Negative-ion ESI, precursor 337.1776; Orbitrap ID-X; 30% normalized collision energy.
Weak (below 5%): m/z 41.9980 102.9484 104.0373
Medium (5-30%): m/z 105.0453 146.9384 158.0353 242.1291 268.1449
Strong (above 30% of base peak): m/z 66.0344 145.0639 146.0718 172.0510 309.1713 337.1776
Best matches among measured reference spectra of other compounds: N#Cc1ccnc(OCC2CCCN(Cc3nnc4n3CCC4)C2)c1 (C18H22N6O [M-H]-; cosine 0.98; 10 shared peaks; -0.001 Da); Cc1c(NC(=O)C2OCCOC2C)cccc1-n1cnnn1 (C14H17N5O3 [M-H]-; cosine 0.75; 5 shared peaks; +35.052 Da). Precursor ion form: [M-H]-. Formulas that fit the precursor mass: C17H32ClFOS (+0.7 ppm), C18H22N6O (-1.9 ppm), C15H28F2N2O2S (+2.7 ppm), C15H31O6P (-2.8 ppm), C15H31FN2OS2 (-3.9 ppm); 18 CHNOPSFCl formulas within 5 ppm. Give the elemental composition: C18H22N6O. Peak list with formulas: 105.0453 C6H5N2-; 104.0373 C6H4N2-; 66.0344 C4H4N-. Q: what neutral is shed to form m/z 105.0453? C12H16N4O. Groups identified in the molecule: amide, benzene ring. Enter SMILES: Cc1nnnn1-c1cccc(NC(=O)C(CC(C)C)n2cccc2)c1.
